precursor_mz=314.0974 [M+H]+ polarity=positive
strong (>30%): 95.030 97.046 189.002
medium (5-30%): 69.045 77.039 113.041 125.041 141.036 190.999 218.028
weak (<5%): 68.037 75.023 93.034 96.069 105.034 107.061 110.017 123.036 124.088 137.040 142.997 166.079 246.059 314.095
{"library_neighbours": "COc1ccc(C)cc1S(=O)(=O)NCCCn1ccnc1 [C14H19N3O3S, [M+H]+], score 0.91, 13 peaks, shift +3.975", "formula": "C13H16FN3O3S", "fragments": "218.028 C8H9FNO3S+, 189.002 C7H6FO3S+, 125.041 C7H6FO+, 113.041 C6H6FO+, 97.046 C6H6F+, 95.030 C6H4F+, 77.039 C6H5+, 69.045 C3H5N2+", "rdbe": "7", "smiles": "COc1ccc(F)cc1S(=O)(=O)NCCCn1ccnc1", "instrument": "Bruker timsTOF Pro 2", "collision_energy": "40 eV", "ccs": "167.5"}
